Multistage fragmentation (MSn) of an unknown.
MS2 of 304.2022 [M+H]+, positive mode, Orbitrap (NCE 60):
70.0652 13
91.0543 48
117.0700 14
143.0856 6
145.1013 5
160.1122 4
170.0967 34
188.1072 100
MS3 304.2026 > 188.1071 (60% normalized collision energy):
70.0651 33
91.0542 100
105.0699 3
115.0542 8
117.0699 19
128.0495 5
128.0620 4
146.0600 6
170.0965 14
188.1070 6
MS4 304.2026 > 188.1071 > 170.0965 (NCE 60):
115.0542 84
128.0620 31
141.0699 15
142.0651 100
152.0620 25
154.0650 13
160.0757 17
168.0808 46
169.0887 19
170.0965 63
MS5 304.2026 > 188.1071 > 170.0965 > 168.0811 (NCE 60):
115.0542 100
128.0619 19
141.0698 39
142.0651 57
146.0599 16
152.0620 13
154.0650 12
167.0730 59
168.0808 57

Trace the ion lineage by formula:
C17H26N3O2+ -(C5H12N2O)-> C12H14NO+ -(H2O)-> C12H12N+ -(H2)-> C12H10N+
formula: C17H25N3O2
smiles: CC(NC(=O)N1CCCC1Cc1ccccc1)C(=O)N(C)C
